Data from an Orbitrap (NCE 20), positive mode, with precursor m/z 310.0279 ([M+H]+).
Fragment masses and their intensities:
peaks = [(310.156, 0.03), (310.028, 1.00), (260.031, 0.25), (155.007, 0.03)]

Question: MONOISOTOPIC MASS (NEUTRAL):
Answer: 309.0206
Question: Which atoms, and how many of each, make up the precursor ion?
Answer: C13H10F2N3S2+
Question: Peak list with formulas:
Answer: 260.031 C12H10N3S2+
Question: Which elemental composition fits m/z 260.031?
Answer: C12H10N3S2+
Question: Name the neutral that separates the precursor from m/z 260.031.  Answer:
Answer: CF2
Question: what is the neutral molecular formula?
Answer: C13H9F2N3S2
Question: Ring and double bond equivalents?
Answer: 10
Question: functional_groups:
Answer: thioether; benzene ring; thiophene
Question: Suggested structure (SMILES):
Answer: S(c1nnc(-c2cccs2)n1-c1ccccc1)C(F)F
